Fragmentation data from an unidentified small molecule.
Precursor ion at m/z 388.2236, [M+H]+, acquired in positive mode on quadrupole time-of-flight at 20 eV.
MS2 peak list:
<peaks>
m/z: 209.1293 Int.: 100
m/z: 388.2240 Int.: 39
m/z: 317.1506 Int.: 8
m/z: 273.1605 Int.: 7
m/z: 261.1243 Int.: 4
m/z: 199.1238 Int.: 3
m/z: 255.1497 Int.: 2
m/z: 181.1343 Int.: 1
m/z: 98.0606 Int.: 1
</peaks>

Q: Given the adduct [M+H]+, what is the neutral mass? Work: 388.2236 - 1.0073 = 387.2163 Da.
Within 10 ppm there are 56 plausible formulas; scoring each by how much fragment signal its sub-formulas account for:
C21H29N3O4 +1.3 ppm, 100%
C18H30FN3O5 -1.6 ppm, 99%
C19H34NO5P -2.9 ppm, 100%
C20H34ClNO4 -3.4 ppm, 99%
C12H28F3N9S +5.9 ppm, 100%
Rather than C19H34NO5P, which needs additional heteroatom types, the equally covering C21H29N3O4 is selected (+1.3 ppm, RDBE 9).
Fragment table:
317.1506 C17H21N2O4+, loss of pyrrolidine (C4H9N)
273.1605 C16H21N2O2+, loss of C5H9NO2
261.1243 C14H17N2O3+, loss of C7H13NO
209.1293 C11H17N2O2+, loss of C10H13NO2
Cleaved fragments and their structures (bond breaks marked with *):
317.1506 *C(=O)N1CCCC(C(=O)Nc2ccc(CC(C)C(=O)O)cc2)C1
209.1293 *C(=O)C1CCCN(C(=O)N2CCCC2)C1
Correct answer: C1CCN(C(=O)N2CCCC(C(=O)Nc3ccc(CC(C)C(=O)O)cc3)C2)C1 with formula C21H29N3O4
